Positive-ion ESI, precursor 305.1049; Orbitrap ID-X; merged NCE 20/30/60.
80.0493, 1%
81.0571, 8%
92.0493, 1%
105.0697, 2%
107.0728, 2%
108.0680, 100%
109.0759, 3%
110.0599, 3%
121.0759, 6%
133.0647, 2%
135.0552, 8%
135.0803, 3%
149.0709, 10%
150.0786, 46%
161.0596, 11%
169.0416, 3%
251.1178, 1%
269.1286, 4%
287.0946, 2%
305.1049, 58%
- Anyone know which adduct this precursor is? [M+H]+
- So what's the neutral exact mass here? 304.0979
- Candidate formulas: C15H17N2O3P (-0.2 ppm), C16H17ClN2O2 (-0.8 ppm), C7H19ClFN6O2P (-1.1 ppm), C9H17ClN8S (-3.0 ppm), C9H14ClFN8O (+4.3 ppm); 24 CHNOPSFCl formulas within 5 ppm
- Molecular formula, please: C16H17ClN2O2
- Which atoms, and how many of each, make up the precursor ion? C16H18ClN2O2+
- Molecular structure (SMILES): O=C(COc1c(C)cc(C)cc1Cl)Nc1cccc(C)n1
- Identify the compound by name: 2-(2-chloro-4,6-dimethylphenoxy)-N-(6-methylpyridin-2-yl)acetamide
